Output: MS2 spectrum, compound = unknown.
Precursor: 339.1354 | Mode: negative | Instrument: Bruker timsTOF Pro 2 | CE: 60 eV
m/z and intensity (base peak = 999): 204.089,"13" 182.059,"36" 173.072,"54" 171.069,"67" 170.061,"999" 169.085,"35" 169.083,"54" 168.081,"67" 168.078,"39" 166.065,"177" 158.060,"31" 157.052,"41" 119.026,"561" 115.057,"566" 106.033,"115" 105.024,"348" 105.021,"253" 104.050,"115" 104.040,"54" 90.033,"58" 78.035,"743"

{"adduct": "[M-H]-", "formula": "C19H20N2O4", "smiles": "O=C(O)c1cccc(C(=O)N(Cc2ccccc2)CC2CCCO2)n1"}
